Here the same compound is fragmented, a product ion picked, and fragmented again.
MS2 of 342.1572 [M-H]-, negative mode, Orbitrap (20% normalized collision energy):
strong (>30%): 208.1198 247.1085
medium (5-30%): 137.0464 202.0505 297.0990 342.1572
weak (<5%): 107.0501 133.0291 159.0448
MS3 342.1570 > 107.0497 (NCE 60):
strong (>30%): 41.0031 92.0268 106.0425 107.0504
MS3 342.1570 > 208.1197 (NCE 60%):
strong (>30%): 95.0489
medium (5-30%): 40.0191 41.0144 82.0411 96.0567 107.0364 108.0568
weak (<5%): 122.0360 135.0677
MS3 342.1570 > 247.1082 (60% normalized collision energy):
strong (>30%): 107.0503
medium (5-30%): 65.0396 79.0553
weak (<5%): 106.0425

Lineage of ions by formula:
C17H20N5O3- -(C10H13N5O2)-> C7H7O-
C17H20N5O3- -(C8H6O2)-> C9H14N5O-
C17H20N5O3- -(C4H5N3)-> C13H15N2O3-
formula	C17H21N5O3
smiles	Cc1nnc2n1CC(C(=O)N(C)C)N(C(=O)Cc1cccc(O)c1)C2
